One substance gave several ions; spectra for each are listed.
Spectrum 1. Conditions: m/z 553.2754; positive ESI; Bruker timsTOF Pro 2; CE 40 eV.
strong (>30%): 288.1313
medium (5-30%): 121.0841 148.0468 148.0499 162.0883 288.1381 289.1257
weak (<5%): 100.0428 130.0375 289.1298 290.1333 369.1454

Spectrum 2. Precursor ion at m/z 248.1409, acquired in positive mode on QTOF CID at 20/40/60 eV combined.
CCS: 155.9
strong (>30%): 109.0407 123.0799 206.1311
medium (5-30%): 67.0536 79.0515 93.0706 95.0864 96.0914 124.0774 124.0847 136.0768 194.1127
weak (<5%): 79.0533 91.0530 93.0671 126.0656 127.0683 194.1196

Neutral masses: 265.1431 from 553.2754 as [2M+Na]+; 265.1442 from 248.1409 as [M+H-H2O]+.
Q: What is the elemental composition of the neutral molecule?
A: C13H19N3O3
Q: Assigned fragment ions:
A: from the [2M+Na]+ precursor, 288.1313 C13H19N3NaO3+, 162.0883 C8H13NNaO+, 148.0499 C7H6N3O+
Q: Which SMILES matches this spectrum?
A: Cn1cc(C(=O)NC2(CC(=O)O)CCCCC2)cn1
